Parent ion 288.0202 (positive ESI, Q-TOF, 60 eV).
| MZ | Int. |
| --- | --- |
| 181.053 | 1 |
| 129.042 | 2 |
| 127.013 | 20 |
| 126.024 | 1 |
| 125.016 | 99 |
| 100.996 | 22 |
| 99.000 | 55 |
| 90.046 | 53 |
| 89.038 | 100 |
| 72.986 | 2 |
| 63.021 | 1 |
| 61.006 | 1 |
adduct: [M+H]+
neutral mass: 287.0131
candidate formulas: C10H10ClN3O3S (-0.8 ppm), C15H7ClFNO2 (-7.0 ppm), C10H4F3N3O4 (-8.6 ppm); 47 CHNOPSFCl formulas within 10 ppm
formula: C10H10ClN3O3S
precursor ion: C10H11ClN3O3S+
groups: sulfonamide, benzene ring, aryl chloride
smiles: Cc1ccc(S(=O)(=O)Nc2nonc2C)cc1Cl
